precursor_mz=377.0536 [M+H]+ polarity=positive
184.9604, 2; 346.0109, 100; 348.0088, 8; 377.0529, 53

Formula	C14H21BrN2O3S
Precursor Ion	C14H22BrN2O3S+
Fragments	346.0109 C13H17BrNO3S+
Smiles	COc1ccc(Br)c(S(=O)(=O)N2CCC(CNC)CC2)c1
Instrument	Bruker timsTOF Pro 2
Collision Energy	20 eV
Ccs	173.8
